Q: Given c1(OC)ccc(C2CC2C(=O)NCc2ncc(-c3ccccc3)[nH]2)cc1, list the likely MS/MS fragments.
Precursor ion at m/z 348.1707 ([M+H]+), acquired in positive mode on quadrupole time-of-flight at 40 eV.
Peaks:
strong (>30%): 157.0762 [C10H9N2+] 160.0519 [C8H6N3O+]
medium (5-30%): 91.0547 [C7H7+] 103.0546 [C8H7+] 132.0571 [C7H6N3+] 144.0570 [C8H6N3+] 147.0806 [C10H11O+] 157.0649 [C11H9O+] 175.0755 [C11H11O2+]
weak (<5%): 142.0416 [C8H4N3+] 143.0491 [C10H7O+]
